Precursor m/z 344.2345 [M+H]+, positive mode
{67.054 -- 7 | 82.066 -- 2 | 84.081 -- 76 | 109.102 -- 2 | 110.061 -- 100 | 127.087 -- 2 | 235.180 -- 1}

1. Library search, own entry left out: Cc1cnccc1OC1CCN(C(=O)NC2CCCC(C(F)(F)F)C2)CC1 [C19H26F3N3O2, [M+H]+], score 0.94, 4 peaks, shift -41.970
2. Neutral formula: C20H29N3O2
3. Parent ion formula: C20H30N3O2+
4. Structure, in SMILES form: Cc1cnccc1OC1CCN(C(=O)NC2CC23CCCCC3)CC1
5. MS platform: Bruker timsTOF Pro 2
6. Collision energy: 40 eV
7. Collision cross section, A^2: 196.0
